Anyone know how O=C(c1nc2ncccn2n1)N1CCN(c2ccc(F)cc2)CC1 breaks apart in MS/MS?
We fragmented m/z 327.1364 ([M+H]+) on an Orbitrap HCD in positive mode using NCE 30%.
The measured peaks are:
strong (>30%): 190.072 284.094 327.136
medium (5-30%): 138.071 179.098 207.093 216.088 309.126
weak (<5%): 121.051 146.046 149.046 178.090
